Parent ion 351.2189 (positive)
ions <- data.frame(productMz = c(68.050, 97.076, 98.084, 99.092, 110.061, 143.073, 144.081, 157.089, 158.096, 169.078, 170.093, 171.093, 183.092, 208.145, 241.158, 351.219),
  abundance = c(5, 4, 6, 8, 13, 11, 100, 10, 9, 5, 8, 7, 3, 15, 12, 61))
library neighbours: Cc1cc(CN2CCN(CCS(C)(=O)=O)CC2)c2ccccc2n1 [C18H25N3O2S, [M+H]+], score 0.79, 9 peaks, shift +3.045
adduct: [M+H]+
formula: C21H26N4O
smiles: Cc1cc(CN2CCN(Cc3c(C)noc3C)CC2)c2ccccc2n1
instrument: Bruker timsTOF Pro 2
collision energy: 20/40/60 eV combined
ccs: 196.6
